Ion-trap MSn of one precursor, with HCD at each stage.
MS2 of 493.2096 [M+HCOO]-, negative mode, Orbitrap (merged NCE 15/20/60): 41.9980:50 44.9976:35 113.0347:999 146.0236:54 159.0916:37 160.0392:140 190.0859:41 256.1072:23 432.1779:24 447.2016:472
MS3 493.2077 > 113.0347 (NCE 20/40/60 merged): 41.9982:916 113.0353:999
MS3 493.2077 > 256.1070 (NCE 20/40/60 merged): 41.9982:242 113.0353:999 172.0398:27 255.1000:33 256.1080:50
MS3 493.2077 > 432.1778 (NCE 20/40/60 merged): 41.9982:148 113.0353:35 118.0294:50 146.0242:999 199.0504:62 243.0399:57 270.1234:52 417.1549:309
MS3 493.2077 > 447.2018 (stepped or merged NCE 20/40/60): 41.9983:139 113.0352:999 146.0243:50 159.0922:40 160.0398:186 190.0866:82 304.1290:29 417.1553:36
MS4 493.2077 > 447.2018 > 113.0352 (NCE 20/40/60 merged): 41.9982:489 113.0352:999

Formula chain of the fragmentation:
C26H29N4O6- -(C22H24N2O4)-> C4H5N2O2-
C26H29N4O6- -(C2H5O2)-> C24H24N4O4-
C26H29N4O6- -(CH2O2)-> C25H27N4O4- -(C21H22N2O2)-> C4H5N2O2-
State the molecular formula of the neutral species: C25H28N4O4. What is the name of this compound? N-((2S)-1-((2-(1H-indol-3-yl)ethyl)amino)-1-oxopropan-2-yl)-4,7-dimethoxy-1-methyl-1H-indole-2-carboxamide. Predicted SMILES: c1ccc2[nH]cc(CCNC(=O)C(C)NC(=O)c3cc4c(OC)ccc(OC)c4n3C)c2c1.
